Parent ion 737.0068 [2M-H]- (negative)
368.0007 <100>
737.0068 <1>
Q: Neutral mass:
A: 369.0065
Q: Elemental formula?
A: C11H10F3N3O4S2
Q: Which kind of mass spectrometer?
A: Bruker timsTOF Pro 2
Q: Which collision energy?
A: 20 eV
Q: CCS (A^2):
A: 235.6
